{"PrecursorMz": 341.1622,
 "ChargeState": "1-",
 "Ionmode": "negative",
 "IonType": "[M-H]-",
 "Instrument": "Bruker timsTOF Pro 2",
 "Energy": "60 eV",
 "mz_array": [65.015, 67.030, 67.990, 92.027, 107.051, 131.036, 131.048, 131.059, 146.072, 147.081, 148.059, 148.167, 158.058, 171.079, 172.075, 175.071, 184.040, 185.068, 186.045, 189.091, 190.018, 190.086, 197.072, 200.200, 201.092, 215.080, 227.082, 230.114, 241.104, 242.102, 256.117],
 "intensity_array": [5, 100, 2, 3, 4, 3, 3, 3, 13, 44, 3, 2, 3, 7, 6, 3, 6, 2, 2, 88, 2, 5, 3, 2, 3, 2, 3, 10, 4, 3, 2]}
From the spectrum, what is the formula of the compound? C18H22N4O3. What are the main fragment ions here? 197.072 C12H9N2O-; 190.086 C11H12NO2-; 184.040 C11H6NO2-; 172.075 C11H10NO-; 147.081 C10H11O-; 107.051 C7H7O-; 67.030 C3H3N2-; 65.015 C3HN2-. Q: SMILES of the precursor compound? CC1(C)Cc2cc(C(=O)NC(C)(Cn3cccn3)C(N)=O)ccc2O1.
